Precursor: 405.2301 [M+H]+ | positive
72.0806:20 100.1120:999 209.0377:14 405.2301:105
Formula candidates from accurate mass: C23H33ClN2O2 (-0.6 ppm), C21H29FN4O3 (+1.1 ppm), C20H34ClFN2O3 (-3.4 ppm), C24H28N4O2 (+4.0 ppm); 39 CHNOPSFCl formulas within 5 ppm. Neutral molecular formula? C24H28N4O2. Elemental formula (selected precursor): C24H29N4O2+. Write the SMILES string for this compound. CCN(CC)CCn1c2ccccc2n2c(C(C)=O)c(-c3ccc(OC)cc3)nc12. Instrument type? Orbitrap ID-X. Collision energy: 30% (normalized).
